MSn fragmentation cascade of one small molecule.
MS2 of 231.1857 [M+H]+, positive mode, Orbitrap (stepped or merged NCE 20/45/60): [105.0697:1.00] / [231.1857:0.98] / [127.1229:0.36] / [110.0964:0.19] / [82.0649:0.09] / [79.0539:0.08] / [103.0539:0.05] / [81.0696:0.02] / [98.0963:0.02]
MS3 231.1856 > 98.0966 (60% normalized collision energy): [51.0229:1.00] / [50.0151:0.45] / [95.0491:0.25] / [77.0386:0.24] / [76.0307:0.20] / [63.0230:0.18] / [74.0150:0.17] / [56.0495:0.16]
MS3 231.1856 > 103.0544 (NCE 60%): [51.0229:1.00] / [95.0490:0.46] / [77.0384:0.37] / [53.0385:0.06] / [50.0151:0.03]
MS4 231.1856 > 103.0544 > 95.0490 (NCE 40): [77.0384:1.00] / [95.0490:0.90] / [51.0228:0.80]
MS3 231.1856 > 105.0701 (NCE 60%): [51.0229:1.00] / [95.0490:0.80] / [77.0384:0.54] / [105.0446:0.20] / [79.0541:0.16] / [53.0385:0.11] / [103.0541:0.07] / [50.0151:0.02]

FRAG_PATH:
C15H23N2+ -(C9H11N)-> C6H12N+
C15H23N2+ -(C7H16N2)-> C8H7+
C15H23N2+ -(C7H14N2)-> C8H9+
Identify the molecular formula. C15H22N2
Putative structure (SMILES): CC(NC1CN2CCC1CC2)c1ccccc1
